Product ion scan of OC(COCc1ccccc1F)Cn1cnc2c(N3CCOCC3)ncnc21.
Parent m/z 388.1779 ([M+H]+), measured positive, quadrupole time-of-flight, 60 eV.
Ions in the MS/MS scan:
[83.0292,10],[109.0450,100],[119.0357,3],[121.0508,3],[135.0670,10],[148.0640,4],[160.0623,2],[162.0779,20],[174.0775,2],[206.1039,8],[248.1145,2]
